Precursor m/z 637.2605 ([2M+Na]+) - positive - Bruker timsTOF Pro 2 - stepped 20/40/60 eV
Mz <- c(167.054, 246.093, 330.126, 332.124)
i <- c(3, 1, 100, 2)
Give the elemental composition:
C15H21N3O2S
Structure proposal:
CCCc1cc(C(=O)NC(C)(C)c2noc(C)n2)sc1C
